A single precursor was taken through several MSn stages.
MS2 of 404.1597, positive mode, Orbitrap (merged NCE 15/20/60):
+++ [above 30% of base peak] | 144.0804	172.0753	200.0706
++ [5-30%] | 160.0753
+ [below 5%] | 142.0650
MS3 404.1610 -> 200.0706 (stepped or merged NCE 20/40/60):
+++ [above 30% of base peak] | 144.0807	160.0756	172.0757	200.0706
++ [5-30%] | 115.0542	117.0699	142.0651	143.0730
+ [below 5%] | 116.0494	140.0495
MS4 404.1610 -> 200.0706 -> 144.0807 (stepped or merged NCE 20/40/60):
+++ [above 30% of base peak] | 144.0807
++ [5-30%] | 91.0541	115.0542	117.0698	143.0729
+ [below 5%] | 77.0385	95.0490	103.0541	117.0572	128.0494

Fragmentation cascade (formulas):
C23H22N3O4+ -(C11H12N2O2)-> C12H10NO2+ -(C2O2)-> C10H10N+
{"adduct": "[M+H]+", "formula": "C23H21N3O4", "smiles": "Cc1cc(=O)n(CC(=O)NC(Cc2c[nH]c3ccccc23)C(=O)O)c2ccccc12"}
